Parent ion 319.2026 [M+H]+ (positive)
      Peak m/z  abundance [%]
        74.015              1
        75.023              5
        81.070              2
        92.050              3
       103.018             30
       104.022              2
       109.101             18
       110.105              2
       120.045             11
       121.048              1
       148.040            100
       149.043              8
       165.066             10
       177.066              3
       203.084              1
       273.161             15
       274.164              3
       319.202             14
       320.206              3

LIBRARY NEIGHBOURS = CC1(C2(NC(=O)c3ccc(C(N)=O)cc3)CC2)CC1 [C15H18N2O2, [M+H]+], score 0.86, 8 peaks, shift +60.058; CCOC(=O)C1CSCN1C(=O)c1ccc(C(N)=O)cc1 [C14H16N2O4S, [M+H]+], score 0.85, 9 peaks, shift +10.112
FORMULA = C18H26N2O3
SMILES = O=C(NC1CC(OCC)C1(CC)CC)c1ccc(C(N)=O)cc1
INSTRUMENT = Bruker timsTOF Pro 2
COLLISION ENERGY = 20/40/60 eV combined
CCS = 182.6
